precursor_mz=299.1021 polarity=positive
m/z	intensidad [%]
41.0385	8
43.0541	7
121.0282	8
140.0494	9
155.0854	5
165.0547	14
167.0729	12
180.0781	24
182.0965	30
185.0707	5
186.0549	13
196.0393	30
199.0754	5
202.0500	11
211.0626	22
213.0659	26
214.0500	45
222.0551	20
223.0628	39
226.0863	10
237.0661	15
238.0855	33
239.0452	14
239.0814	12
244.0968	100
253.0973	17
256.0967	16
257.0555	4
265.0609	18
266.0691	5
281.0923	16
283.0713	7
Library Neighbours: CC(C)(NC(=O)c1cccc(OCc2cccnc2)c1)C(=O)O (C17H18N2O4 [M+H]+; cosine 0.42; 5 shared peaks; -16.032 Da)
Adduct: [M+H]+
Candidate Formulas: C13H18ClF3O2 (+0.3 ppm), C8H18N4O6S (+0.4 ppm), C16H14N2O4 (-1.8 ppm), C9H14N8O2S (-4.1 ppm); 23 CHNOPSFCl formulas within 5 ppm
Formula: C16H14N2O4
Fragments: 238.0855 C15H12NO2+; 223.0628 C14H9NO2+; 214.0500 C12H8NO3+; 213.0659 C12H9N2O2+; 196.0393 C12H6NO2+
Class: 1-benzopyrans
Smiles: CC(C)c1ccc2oc3nc(N)c(C(=O)O)cc3c(=O)c2c1
Name: amlexanox
Instrument: Orbitrap ID-X
Collision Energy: NCE 60%
